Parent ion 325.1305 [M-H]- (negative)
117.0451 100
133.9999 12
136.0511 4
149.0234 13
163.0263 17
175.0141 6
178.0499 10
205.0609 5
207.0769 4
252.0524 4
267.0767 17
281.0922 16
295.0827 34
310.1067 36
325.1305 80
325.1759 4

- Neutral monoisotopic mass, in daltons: 326.1379
- Suggest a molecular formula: C17H18N4O3
- Exercise: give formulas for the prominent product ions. 310.1067 C16H14N4O3-; 295.0827 C15H11N4O3-; 281.0922 C16H13N2O3-
- Putative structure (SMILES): COc1cc(-c2nnn(-c3ccccc3)c2N)cc(OC)c1OC
- Instrument: Orbitrap ID-X
- CE: merged NCE 20/30/60
